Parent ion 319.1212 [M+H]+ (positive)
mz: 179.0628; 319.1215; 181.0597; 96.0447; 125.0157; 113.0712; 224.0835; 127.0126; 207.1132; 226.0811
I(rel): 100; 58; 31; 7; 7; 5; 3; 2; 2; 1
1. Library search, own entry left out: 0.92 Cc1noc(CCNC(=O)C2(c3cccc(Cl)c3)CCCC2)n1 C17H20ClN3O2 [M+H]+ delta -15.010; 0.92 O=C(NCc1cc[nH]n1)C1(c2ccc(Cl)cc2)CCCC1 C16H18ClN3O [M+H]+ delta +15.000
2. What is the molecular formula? C17H19ClN2O2
3. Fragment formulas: 179.0628 C11H12Cl+, 125.0157 C7H6Cl+, 113.0712 C5H9N2O+, 96.0447 C5H6NO+
4. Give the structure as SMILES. Cc1cc(CNC(=O)C2(c3ccc(Cl)cc3)CCCC2)on1
5. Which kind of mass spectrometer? Bruker timsTOF Pro 2
6. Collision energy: 20 eV
7. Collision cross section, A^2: 177.2
